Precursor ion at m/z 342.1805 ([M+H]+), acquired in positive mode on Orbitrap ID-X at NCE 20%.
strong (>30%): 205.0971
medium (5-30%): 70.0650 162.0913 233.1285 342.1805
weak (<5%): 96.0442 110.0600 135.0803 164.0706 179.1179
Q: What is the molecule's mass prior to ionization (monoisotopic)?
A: 341.1739
Q: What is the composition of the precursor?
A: C19H24N3O3+
Q: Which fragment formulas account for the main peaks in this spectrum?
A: 233.1285 C13H17N2O2+, 205.0971 C11H13N2O2+, 179.1179 C10H15N2O+, 162.0913 C10H12NO+, 70.0650 C4H8N+
Q: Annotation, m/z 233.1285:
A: C13H17N2O2+
Q: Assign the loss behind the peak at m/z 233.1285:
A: C6H7NO
Q: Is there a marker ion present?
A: 70.0650 = pyrrolinium (proline/pyrrolidine immonium)
Q: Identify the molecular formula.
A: C19H23N3O3
Q: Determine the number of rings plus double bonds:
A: 10
Q: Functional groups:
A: urea; benzene ring; pyridine; pyrrolidine
Q: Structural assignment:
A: CCOc1ccccc1NC(=O)N1CCC(Oc2ccc(C)cn2)C1
